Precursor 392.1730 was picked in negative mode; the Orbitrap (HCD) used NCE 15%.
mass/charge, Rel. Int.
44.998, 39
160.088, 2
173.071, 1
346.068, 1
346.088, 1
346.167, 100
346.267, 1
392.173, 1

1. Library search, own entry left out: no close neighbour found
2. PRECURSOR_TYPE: [M+HCOO]-
3. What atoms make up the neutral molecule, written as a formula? C20H21N5O
4. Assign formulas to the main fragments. 346.167 C20H20N5O-
5. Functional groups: amide, benzene ring, indole, pyrazole, pyrimidine
6. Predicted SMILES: Cc1cc2ncc(CCCNC(=O)Cn3ccc4ccccc43)cn2n1
